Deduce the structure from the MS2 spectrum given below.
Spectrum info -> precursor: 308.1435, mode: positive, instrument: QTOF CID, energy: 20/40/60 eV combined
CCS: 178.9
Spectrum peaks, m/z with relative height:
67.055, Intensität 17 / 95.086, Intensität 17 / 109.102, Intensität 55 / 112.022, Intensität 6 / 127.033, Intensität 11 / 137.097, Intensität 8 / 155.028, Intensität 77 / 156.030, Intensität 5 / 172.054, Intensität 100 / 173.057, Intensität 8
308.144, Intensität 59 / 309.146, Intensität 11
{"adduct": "[M+H]+", "neutral_mass": "307.1354", "precursor_ion": "C15H22N3O2S+", "fragments": "172.054 C6H10N3OS+; 155.028 C6H7N2OS+; 137.097 C9H13O+; 127.033 C5H7N2S+; 112.022 C5H6NS+; 109.102 C8H13+; 95.086 C7H11+; 67.055 C5H7+", "formula": "C15H21N3O2S", "rdbe": "7", "groups": "amide, thiazole", "smiles": "C(NC(=O)CC1CC2CCC1C2)c1nc(C)c(C(N)=O)s1"}
